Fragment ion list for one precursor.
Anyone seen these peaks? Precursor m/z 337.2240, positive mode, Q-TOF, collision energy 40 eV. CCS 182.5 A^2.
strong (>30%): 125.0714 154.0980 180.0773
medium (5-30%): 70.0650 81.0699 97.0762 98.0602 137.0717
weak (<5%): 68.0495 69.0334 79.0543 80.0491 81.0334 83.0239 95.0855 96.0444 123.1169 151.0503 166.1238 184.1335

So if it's [M+H]+, the molecule itself is 337.2240 - 1.0073 = 336.2167 Da.
Mass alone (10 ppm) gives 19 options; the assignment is C17H28N4O3, error +1.7 ppm, RDBE 6.
Identify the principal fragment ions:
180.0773 C8H10N3O2+, loss of C9H19NO
154.0980 C7H12N3O+, loss of C10H17NO2
125.0714 C6H9N2O+, loss of C11H20N2O2
98.0602 C5H8NO+, loss of C12H21N3O2
70.0650 C4H8N+, loss of C13H21N3O3; pyrrolinium (proline/pyrrolidine immonium)
Annotation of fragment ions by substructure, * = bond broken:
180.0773 *C(=O)N1CCC(c2nc(C)no2)C1
154.0980 *N1CCC(c2nc(C)no2)C1
98.0602 *C(=O)N1CCC(*)C1
70.0650 *C1CCN(*)C1
Answer: 3-(3-methyl-1,2,4-oxadiazol-5-yl)-N-{[2-(propan-2-yl)oxan-4-yl]methyl}pyrrolidine-1-carboxamide; C17H28N4O3; Cc1noc(C2CCN(C(=O)NCC3CCOC(C(C)C)C3)C2)n1
FYI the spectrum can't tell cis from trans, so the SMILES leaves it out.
